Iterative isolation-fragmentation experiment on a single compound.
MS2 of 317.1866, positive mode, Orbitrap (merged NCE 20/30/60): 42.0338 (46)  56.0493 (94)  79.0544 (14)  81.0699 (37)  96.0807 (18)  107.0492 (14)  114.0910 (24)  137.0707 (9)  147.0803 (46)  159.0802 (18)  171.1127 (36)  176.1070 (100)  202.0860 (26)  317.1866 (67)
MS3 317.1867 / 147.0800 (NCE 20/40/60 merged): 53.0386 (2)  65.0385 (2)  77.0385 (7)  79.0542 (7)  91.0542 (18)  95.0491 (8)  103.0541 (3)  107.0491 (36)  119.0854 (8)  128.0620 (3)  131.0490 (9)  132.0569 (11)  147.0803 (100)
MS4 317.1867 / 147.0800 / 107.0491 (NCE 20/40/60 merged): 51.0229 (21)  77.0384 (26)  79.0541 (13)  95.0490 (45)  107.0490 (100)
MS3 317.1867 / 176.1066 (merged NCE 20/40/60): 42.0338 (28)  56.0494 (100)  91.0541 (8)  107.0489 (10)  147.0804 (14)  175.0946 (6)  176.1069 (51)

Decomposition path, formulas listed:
C18H25N2O3+, minus C8H14N2O2 gives C10H11O+, minus C3H4 gives C7H7O+
C18H25N2O3+, minus C7H11NO2 gives C11H14NO+
ADDUCT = [M+H]+
FORMULA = C18H24N2O3
SMILES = C1CC(O)CCC1NC(=O)N1CC=C(c2ccc(O)cc2)CC1
